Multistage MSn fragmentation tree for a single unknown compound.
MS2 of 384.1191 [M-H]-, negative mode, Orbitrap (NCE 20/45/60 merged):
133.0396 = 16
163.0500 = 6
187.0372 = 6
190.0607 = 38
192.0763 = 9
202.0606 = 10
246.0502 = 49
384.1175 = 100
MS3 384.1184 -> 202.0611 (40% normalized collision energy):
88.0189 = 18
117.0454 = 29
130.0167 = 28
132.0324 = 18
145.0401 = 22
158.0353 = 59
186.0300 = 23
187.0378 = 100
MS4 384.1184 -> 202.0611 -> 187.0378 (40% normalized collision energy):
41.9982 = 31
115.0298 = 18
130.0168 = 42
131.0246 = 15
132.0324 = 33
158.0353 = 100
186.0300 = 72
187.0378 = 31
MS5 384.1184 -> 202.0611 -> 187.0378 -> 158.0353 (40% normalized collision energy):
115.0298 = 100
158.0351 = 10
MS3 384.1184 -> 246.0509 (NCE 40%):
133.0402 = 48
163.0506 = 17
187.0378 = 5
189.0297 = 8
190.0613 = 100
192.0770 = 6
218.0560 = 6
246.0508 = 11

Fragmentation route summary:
C19H18N3O6- -(C9H10O4)-> C10H8N3O2- -(CH3)-> C9H5N3O2- -(CHO)-> C8H4N3O-
C19H18N3O6- -(C8H10O2)-> C11H8N3O4-
Which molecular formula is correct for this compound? C19H19N3O6. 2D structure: COc1cccc(C2C3=C(COC3=O)Nc3c2c(=O)n(C)c(=O)n3C)c1OC.
